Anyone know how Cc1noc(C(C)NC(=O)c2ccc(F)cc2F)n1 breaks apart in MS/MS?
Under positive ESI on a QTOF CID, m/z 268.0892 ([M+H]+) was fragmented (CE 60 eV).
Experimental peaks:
over 30%: [113.020 [C6H3F2+]	141.015 [C7H3F2O+]]
5 to 30%: [141.027	63.023]
up to 5%: [93.013 [C6H2F+]]
Collision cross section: 154.0
